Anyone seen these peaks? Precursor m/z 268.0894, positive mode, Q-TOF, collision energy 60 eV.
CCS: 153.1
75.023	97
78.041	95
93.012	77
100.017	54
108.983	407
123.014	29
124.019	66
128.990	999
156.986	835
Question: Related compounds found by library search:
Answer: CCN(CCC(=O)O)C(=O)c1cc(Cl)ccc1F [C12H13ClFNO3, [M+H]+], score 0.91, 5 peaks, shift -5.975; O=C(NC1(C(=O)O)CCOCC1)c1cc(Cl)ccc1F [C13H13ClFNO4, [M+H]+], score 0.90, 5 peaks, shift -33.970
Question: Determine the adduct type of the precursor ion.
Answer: [M+H-NH3]+
Question: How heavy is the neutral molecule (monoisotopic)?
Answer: 284.1092
Question: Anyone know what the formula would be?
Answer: C14H18ClFN2O
Question: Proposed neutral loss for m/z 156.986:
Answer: C7H13N
Question: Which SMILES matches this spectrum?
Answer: CC(N)C1CCCCN1C(=O)c1ccc(Cl)cc1F
